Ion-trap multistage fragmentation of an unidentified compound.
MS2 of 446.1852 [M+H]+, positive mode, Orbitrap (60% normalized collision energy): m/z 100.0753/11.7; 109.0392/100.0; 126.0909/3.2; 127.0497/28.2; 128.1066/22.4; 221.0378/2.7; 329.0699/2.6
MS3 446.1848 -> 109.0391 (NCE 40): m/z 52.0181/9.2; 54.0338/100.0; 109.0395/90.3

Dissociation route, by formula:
C21H28N5O4S+ -(C16H23N3O3S)-> C5H5N2O+
What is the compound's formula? C21H27N5O4S. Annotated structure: COc1ccc(OC)c2sc(N(CCCN3CCOCC3)C(=O)c3ccn(C)n3)nc12.
